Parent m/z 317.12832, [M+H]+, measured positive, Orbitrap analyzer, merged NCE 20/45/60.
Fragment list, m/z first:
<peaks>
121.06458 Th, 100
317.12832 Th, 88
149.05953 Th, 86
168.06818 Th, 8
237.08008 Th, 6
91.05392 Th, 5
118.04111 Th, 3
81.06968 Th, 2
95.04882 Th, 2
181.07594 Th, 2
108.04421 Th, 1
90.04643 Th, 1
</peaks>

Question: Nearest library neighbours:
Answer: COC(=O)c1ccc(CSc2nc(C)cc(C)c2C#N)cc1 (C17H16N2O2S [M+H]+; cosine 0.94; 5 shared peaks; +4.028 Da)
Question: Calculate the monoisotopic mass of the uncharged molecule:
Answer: 316.1212
Question: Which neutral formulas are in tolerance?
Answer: C20H16N2O2 (-0.4 ppm), C17H20ClF3 (+1.5 ppm), C13H21F4O2P (-1.5 ppm); 27 CHNOPSFCl formulas within 5 ppm
Question: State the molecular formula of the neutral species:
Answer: C20H16N2O2
Question: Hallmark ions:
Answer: 91.05392 = benzyl/tropylium
Question: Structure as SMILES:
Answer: CC(=O)Oc1ccc(Cn2cnc3cc4ccccc4cc32)cc1
